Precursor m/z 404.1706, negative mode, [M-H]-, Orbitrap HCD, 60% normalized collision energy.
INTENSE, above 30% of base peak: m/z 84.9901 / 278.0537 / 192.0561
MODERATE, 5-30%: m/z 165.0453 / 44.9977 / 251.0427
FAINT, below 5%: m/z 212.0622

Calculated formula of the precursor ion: C20H21F3N5O-. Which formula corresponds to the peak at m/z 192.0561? C12H6N3-. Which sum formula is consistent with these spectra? C20H22F3N5O. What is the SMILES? CN1CCC(CNc2ccc3ncc(-c4cccc(OC(F)(F)F)c4)n3n2)CC1.
